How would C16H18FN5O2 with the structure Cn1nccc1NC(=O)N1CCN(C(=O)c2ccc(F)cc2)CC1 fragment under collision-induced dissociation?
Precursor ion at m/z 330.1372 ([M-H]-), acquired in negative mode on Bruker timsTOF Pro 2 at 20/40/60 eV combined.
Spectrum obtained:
(207.094 100)(C11H12FN2O-)  (330.137 38)(C16H17FN5O2-)  (95.031 12)(C6H4F-)  (138.036 7)(C7H5FNO-)
Ion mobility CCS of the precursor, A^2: 183.6
